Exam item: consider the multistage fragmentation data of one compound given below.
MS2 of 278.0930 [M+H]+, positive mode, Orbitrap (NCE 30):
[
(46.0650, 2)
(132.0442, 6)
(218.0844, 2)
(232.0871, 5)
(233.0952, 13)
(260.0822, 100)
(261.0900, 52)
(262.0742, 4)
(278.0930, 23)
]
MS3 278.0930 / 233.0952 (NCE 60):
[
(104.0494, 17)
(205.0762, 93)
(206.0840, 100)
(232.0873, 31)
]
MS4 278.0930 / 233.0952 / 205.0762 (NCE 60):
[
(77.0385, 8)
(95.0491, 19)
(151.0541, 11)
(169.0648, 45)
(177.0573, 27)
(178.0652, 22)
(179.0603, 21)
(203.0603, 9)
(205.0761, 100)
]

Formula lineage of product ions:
C16H12N3O2+, minus CHO2 gives C15H11N3+, minus CH2N gives C14H9N2+
So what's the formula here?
C16H11N3O2
Ontology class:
Organoheterocyclic compounds > Indoles and derivatives > Hydroxyindoles
Structure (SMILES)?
O=Nc1c(-c2c(O)[nH]c3ccccc23)[nH]c2ccccc12
What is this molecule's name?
INDIRUBIN-3'-MONOXIME
